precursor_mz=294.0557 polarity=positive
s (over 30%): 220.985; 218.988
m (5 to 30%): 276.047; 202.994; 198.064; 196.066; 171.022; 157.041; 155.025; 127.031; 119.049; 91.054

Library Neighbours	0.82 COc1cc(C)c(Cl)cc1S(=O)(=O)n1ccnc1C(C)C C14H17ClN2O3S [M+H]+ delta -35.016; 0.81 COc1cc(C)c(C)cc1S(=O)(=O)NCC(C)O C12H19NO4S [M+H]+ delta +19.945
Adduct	[M+H]+
Candidate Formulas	C11H16ClNO4S (-1.5 ppm), C10H5F2N7O2 (+3.9 ppm), C17H11NO2S (-9.0 ppm); 58 CHNOPSFCl formulas within 10 ppm
Formula	C11H16ClNO4S
Smiles	N(CC(C)O)S(=O)(=O)c1cc(Cl)c(C)cc1OC
Instrument	Bruker timsTOF Pro 2
Collision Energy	20 eV
Ccs	161.8
